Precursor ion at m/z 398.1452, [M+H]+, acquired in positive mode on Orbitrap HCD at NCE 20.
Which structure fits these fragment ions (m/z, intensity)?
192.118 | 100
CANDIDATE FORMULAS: C21H26Cl2FNO (+0.9 ppm), C20H20FN5OS (+1.7 ppm), C13H23F4NO8 (+4.9 ppm); 65 CHNOPSFCl formulas within 5 ppm
FORMULA: C20H20FN5OS
SMILES: Cn1c(=O)c2sccc2n2c(CN3CCC(Cc4ccc(F)cc4)C3)nnc12
